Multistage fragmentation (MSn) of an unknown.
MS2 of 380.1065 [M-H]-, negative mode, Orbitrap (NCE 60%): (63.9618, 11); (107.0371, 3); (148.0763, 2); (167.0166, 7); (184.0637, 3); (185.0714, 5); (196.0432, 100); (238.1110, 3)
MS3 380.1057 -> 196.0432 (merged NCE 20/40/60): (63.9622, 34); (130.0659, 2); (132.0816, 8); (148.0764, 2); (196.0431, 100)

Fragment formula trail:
C20H18N3O3S- -(C11H8N2O)-> C9H10NO2S-
1. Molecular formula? C20H19N3O3S
2. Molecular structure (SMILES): O=S(=O)(Nc1ccc(Oc2cccnc2)cc1)c1ccc2c(c1)CNCC2
